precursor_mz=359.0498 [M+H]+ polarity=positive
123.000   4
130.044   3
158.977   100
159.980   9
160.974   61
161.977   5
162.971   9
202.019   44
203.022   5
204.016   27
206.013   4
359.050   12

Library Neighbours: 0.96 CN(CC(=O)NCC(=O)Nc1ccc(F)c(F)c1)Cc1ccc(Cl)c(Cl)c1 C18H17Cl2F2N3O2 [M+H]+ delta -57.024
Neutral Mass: 358.0422
Formula: C14H16Cl2N4OS
Smiles: CCc1nnc(NC(=O)CN(C)Cc2ccc(Cl)cc2Cl)s1
Instrument: Bruker timsTOF Pro 2
Collision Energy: stepped 20/40/60 eV
Ccs: 180.5
